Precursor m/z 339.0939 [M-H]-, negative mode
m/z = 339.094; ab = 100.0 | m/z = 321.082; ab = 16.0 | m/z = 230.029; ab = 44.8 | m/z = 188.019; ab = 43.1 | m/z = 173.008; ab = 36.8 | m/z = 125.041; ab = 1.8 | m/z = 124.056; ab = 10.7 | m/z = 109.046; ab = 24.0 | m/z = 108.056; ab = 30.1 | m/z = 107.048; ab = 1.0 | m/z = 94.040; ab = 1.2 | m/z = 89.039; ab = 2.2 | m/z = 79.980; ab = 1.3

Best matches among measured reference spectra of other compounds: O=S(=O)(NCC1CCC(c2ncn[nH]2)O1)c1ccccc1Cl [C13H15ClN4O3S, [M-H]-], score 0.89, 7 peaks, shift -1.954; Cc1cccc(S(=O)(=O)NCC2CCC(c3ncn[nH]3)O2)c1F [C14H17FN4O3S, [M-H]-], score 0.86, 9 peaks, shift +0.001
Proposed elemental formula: C14H17FN4O3S
Fragment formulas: 230.029 C9H9FNO3S-, 188.019 C7H7FNO2S-, 173.008 C7H6FO2S-, 109.046 C7H6F-, 108.056 C5H6N3-
Deduced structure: Cc1ccc(S(=O)(=O)NCC2CCC(c3ncn[nH]3)O2)cc1F
Compound: 3-fluoro-4-methyl-N-{[(2R,5S)-5-(1H-1,2,4-triazol-5-yl)oxolan-2-yl]methyl}benzene-1-sulfonamide
Instrument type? Bruker timsTOF Pro 2
Energy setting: 20/40/60 eV combined
CCS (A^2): 174.6
